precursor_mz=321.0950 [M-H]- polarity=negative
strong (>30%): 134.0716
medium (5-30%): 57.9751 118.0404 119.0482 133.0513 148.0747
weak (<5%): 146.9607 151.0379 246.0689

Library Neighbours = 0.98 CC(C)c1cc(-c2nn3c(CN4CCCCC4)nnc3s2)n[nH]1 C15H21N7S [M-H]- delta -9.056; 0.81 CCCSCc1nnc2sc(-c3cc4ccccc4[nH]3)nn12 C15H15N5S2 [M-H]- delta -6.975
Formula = C13H18N6S2
Groups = thioether; pyrazole
Smiles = c1(-c2nn3c(CSCCC)nnc3s2)cc(C(C)C)[nH]n1
Instrument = Orbitrap ID-X
Collision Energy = NCE 60%
